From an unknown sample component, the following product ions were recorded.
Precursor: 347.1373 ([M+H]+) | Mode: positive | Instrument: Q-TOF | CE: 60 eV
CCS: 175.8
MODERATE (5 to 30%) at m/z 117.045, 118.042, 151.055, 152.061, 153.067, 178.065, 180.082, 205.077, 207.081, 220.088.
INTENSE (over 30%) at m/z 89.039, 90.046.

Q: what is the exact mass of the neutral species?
346.1291
Looking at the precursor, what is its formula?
C17H15N8O+
Which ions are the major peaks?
180.082 C13H10N+; 178.065 C13H8N+; 90.046 C7H6+; 89.039 C7H5+
How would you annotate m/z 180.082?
C13H10N+
Assign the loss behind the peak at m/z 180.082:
C4H5N7O
Molecular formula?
C17H14N8O
What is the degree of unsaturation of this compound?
15
Functional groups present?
amide, benzene ring
Suggested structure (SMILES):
c1(C(=O)Nc2cccc(-n3cnnn3)c2)ccc(Cn2cncn2)cc1
